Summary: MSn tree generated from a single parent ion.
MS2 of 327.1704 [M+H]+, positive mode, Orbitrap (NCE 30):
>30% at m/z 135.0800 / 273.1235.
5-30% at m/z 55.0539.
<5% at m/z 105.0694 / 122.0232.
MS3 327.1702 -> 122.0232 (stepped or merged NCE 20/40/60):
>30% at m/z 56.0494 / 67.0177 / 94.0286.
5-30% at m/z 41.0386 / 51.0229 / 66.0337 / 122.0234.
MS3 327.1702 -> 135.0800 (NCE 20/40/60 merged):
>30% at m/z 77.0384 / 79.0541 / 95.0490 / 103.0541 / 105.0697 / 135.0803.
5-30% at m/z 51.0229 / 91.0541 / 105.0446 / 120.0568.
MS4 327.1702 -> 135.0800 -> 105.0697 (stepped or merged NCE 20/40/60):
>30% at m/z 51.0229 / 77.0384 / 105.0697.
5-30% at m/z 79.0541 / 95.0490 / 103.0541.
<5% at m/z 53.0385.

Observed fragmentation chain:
C19H23N2O3+ -(C13H19NO)-> C6H4NO2+
C19H23N2O3+ -(C10H12N2O2)-> C9H11O+ -(CH2O)-> C8H9+
Assigned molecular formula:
C19H22N2O3
Canonical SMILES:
COc1ccccc1CCNC(=O)c1ccnc(OCC2CC2)c1
